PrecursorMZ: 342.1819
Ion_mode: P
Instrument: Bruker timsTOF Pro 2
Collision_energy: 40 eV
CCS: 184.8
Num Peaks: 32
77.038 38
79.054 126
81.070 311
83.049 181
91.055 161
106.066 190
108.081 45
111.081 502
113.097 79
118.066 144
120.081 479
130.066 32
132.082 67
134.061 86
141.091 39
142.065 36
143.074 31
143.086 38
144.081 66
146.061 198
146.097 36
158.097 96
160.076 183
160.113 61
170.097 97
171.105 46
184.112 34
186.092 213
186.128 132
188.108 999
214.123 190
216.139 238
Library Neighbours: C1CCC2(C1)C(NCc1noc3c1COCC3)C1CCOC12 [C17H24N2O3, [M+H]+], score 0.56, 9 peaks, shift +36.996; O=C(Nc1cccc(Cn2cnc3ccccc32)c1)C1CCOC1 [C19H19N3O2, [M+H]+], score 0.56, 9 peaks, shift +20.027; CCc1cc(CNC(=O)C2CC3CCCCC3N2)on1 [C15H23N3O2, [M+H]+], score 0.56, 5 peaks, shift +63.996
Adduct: [M+H]+
Neutral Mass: 341.1739
Formula: C19H23N3O3
Diagnostic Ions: 91.055 = benzyl/tropylium
Smiles: COCCC1(C(=O)Nc2cccc(Cn3cccnc3=O)c2)CCC1
